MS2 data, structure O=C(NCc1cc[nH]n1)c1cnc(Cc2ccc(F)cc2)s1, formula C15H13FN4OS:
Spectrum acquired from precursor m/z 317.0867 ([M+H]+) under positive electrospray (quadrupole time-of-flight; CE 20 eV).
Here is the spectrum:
237.050=1.00 [C11H10FN2OS+]  220.023=0.89 [C11H7FNOS+]  317.087=0.69 [C15H14FN4OS+]  81.045=0.59 [C4H5N2+]  192.028=0.06 [C10H7FNS+]  194.044=0.06 [C10H9FNS+]  239.046=0.06  222.020=0.05  299.077=0.04 [C15H12FN4S+]  300.062=0.04 [C15H11FN3OS+]  188.071=0.04
